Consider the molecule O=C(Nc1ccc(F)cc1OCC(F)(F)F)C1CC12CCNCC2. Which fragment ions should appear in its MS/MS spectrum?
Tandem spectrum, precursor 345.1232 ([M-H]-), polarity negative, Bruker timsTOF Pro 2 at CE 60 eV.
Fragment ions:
{73.0091, 2} {100.0194, 35} {120.0252, 41}(C7H3FN-) {125.0280, 20}(C6H4FNO-) {128.0138, 100}(C8H2NO-) {148.0204, 53}(C8H3FNO-) {152.0158, 23}(C7H3FNO2-)
Collision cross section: 175.5
